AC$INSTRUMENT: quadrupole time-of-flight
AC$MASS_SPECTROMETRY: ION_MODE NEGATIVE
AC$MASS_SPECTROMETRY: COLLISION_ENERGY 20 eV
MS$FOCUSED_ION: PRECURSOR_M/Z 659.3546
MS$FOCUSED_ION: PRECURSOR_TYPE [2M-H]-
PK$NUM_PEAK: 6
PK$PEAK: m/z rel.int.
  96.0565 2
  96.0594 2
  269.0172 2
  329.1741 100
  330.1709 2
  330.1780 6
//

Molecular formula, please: C16H22N6O2
MS2 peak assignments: 329.1741 C16H21N6O2-
Suggested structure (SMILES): CC1CN(c2ccc(CNC(=O)NCc3cc[nH]n3)cn2)CCO1
